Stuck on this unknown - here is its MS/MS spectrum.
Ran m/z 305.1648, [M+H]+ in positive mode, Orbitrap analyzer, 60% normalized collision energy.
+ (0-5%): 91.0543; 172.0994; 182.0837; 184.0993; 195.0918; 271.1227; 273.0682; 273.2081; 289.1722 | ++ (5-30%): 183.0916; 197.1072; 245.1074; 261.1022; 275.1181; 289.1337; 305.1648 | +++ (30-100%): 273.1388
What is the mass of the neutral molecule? 304.1576. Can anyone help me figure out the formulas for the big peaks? 289.1337 C19H17N2O+, 275.1181 C18H15N2O+, 273.1388 C19H17N2+, 245.1074 C17H13N2+, 183.0916 C12H11N2+. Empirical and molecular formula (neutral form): C20H20N2O. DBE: 12. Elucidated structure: COc1ccccc1Nc1c2c(nc3ccccc13)CCCC2.
